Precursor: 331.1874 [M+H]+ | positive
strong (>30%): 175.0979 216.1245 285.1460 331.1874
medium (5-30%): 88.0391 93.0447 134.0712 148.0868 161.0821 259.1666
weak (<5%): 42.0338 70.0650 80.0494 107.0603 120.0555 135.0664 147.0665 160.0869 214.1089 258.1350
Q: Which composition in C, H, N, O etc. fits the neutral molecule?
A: C16H22N6O2
Q: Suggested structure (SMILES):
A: CCOC(=O)N1CCN(c2nccnc2-n2nc(C)cc2C)CC1
Q: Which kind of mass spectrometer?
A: Orbitrap ID-X, MSn scans merged into one pseudo-MS2
Q: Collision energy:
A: NCE 20/40/45/60 merged
